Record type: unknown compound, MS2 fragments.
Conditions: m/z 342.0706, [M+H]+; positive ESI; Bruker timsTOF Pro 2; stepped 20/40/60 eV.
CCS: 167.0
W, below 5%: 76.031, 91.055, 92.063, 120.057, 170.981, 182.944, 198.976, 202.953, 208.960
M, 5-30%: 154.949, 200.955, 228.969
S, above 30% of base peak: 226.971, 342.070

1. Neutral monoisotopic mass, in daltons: 341.0627
2. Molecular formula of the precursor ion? C15H21BrNO3+
3. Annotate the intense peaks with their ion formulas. 226.971 C9H8BrO2+, 200.955 C7H6BrO2+, 198.976 C8H8BrO+, 182.944 C7H4BrO+, 154.949 C6H4Br+, 92.063 C7H8+, 91.055 C7H7+
4. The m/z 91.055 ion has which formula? C7H7+
5. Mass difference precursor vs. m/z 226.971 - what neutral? C6H13NO
6. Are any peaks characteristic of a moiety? 91.055 = benzyl/tropylium
7. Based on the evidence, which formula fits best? C15H20BrNO3
8. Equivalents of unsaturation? 6
9. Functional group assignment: alcohol, tertiary amine, benzene ring, piperidine, aryl bromide
10. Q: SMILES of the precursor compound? C1CN(Cc2cc3c(cc2Br)OCCO3)CCC1CO
11. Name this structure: {1-[(7-bromo-2,3-dihydro-1,4-benzodioxin-6-yl)methyl]piperidin-4-yl}methanol
